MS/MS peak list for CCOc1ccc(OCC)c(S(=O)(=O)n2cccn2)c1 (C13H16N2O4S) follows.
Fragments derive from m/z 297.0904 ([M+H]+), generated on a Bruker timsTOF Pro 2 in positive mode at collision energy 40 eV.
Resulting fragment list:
77.039:39[C6H5+] 81.070:55 91.054:70[C7H7+] 109.029:50 109.065:50[C7H9O+] 129.001:93 137.060:100[C8H9O2+] 156.996:86
